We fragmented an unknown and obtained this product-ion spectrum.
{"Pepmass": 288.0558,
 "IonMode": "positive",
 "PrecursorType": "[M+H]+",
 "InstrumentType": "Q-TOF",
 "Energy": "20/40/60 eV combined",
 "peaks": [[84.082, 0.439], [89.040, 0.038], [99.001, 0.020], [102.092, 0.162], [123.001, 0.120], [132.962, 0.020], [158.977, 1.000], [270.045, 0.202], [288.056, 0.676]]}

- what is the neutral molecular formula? C13H15Cl2NO2
- Annotation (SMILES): OC1CCCN(C(=O)Cc2ccc(Cl)cc2Cl)C1
